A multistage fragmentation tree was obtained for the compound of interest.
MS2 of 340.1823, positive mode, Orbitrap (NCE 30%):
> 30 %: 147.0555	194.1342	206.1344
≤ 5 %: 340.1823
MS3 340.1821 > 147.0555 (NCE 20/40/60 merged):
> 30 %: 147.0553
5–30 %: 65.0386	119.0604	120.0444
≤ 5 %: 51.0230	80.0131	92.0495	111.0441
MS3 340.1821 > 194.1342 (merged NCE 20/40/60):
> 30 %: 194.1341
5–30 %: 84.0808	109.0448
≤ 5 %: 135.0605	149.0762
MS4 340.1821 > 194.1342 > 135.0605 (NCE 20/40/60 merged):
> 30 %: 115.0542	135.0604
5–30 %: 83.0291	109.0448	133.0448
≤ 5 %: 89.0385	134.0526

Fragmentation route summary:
C20H23FN3O+ -(C12H16FN)-> C8H7N2O+
C20H23FN3O+ -(C8H6N2O)-> C12H17FN+ -(C3H9N)-> C9H8F+
ADDUCT: [M+H]+
FORMULA: C20H22FN3O
SMILES: Fc1ccccc1CC1CCN(Cc2nc3ccc(O)cc3[nH]2)CC1
